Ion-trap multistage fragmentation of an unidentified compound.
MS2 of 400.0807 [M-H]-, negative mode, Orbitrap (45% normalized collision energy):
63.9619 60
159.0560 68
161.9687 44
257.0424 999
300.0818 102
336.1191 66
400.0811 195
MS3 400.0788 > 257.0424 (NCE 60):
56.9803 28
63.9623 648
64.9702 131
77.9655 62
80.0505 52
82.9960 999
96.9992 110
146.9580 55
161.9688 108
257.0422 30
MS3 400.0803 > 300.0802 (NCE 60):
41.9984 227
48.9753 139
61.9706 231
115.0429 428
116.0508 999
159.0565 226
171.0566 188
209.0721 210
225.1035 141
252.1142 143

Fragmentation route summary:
C19H18N3O3S2- -(C9H5NO)-> C10H13N2O2S2-
C19H18N3O3S2- -(C4H4OS)-> C15H14N3O2S-
Question: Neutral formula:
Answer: C19H19N3O3S2
Question: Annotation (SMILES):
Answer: O=C(c1ccc2cc[nH]c2c1)N1CC2CC1CC2NS(=O)(=O)c1cccs1
